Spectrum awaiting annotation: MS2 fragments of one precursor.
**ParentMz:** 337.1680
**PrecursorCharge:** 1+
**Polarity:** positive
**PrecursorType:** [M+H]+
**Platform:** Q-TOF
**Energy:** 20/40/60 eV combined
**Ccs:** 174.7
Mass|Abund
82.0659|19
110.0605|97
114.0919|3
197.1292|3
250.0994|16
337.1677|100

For [M+H]+ the neutral molecule weighs 337.1680 - 1.0073 = 336.1607.
Accurate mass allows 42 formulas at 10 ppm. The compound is C16H21FN4O3 (+2.8 ppm, 8 rings plus double bonds).
Explaining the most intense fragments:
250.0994 C12H13FN3O2+, loss of morpholine (C4H9NO)
110.0605 C6H8NO+, loss of C10H14FN3O2
82.0659 C5H8N+, loss of C11H14FN3O3
Interpreted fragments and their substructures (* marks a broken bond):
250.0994 *CCN1CC(NC(=O)c2ccncc2F)CC1=O
110.0605 *CCN1CC(*)CC1=O
The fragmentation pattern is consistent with O=C(NC1CC(=O)N(CCN2CCOCC2)C1)c1ccncc1F, formula C16H21FN4O3.
This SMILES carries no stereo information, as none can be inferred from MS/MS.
